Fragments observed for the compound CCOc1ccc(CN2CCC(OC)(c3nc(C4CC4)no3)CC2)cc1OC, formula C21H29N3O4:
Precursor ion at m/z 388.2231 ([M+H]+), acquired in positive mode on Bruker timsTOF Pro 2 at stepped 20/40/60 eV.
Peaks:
**BIG PEAKS (above 30% of base peak)** 137.061 / 165.092
**MID-SIZE PEAKS (5-30%)** 122.037 / 94.042
CCS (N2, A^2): 204.5
